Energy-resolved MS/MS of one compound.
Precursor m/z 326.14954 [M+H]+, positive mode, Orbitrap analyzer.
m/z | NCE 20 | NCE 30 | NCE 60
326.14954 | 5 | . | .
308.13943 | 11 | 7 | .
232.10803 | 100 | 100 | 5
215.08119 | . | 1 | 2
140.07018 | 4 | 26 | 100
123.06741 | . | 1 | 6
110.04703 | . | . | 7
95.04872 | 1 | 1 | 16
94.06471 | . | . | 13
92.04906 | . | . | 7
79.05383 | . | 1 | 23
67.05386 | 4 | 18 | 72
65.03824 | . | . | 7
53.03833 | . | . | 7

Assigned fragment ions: 308.13943 C18H18N3O2+; 232.10803 C12H14N3O2+; 95.04872 C6H7O+; 94.06471 C6H8N+; 79.05383 C6H7+; 67.05386 C5H7+. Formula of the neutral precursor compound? C18H19N3O3. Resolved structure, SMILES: COc1cccc(Cn2cccc(NC(=O)C3CC=CC3)c2=O)n1.
